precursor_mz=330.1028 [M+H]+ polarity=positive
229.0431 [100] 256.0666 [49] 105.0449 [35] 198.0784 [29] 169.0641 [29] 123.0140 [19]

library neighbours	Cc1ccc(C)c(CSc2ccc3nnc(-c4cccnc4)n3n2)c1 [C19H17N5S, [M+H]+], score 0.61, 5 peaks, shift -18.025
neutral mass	329.0946
candidate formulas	C15H15N5O2S (+2.7 ppm), C9H17F2N5O4S (-4.3 ppm), C11H15N5O7 (-4.9 ppm); 31 CHNOPSFCl formulas within 5 ppm
formula	C15H15N5O2S
precursor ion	C15H16N5O2S+
rdbe	11
groups	ester; thioether; pyridine
smiles	CCOC(=O)C(C)Sc1ccc2nnc(-c3cccnc3)n2n1
instrument	Orbitrap ID-X
collision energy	45% (normalized)
